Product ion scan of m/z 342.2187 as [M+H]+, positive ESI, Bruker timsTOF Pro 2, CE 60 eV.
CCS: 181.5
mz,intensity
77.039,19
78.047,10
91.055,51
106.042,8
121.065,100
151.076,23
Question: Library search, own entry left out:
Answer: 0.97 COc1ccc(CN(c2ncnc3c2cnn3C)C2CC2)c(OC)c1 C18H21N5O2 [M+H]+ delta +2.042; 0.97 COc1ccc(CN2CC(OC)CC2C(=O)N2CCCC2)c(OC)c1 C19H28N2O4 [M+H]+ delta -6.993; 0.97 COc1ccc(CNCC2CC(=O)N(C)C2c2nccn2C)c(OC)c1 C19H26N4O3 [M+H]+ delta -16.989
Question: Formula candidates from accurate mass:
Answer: C15H30F3N3S (+0.5 ppm), C20H27N3O2 (+3.2 ppm), C15H28ClN7 (+5.7 ppm), C15H27F4N3O (+7.0 ppm); 27 CHNOPSFCl formulas within 10 ppm
Question: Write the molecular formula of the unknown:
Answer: C20H27N3O2
Question: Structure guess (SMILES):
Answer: COc1ccc(CNC2CCN(Cc3ccncc3)CC2)c(OC)c1
